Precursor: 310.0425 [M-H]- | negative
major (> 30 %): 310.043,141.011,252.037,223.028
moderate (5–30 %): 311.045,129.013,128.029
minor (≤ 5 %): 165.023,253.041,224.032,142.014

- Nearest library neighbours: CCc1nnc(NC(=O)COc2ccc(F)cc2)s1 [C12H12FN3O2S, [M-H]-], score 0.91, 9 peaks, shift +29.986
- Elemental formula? C13H14ClN3O2S
- Annotated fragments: 252.037 C11H11ClN3S-; 141.011 C7H6ClO-; 128.029 C4H6N3S-
- Proposed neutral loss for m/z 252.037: C2H2O2
- Which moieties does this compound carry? amide, benzene ring, aryl chloride
- Predicted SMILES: CCc1nnc(NC(=O)COc2ccc(Cl)c(C)c2)s1
- Instrument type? Bruker timsTOF Pro 2
- Collision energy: 20 eV
- CCS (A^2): 175.2
